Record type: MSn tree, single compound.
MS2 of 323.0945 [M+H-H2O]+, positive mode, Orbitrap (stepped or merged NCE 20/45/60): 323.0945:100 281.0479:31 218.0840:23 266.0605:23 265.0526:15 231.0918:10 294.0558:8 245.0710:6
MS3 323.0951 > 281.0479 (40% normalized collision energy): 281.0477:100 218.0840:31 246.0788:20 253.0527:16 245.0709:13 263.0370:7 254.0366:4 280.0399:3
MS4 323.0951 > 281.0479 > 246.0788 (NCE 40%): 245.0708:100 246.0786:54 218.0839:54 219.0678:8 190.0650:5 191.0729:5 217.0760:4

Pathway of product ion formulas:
C19H16ClN2O+ -(C3H6)-> C16H10ClN2O+ -(Cl)-> C16H10N2O+
- Based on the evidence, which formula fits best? C19H17ClN2O2
- Structure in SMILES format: CCCN1C(=O)C(O)(c2c[nH]c3ccccc23)c2cc(Cl)ccc21
- Name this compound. 5-chloro-1-propyl-3-hydroxy-1,3-dihydro-3,3'-(1'H,2H)-bisindol-2-one
